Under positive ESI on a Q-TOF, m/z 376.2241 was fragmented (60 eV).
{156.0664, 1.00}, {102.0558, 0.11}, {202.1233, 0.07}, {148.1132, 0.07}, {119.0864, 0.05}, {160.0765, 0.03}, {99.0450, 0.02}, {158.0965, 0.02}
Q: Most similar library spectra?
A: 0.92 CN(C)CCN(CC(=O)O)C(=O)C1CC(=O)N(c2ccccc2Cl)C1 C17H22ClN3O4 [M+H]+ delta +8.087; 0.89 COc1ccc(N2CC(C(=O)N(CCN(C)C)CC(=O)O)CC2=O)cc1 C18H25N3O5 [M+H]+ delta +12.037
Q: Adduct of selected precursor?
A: [M+H]+
Q: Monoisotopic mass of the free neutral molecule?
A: 375.2158
Q: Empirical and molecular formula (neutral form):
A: C20H29N3O4
Q: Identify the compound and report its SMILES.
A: Cc1cc(C)c(N2CC(C(=O)N(CCN(C)C)CC(=O)O)CC2=O)c(C)c1
